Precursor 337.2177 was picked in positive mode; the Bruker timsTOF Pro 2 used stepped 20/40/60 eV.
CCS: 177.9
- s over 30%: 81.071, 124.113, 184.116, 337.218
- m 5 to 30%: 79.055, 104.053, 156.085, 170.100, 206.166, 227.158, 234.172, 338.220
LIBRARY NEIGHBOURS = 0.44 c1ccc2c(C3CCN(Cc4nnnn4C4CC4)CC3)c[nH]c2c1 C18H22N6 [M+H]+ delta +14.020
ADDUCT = [M+H]+
FORMULA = C16H28N6S
SMILES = CC(NCC1(N2CCSCC2)CCCC1)c1nnnn1C1CC1
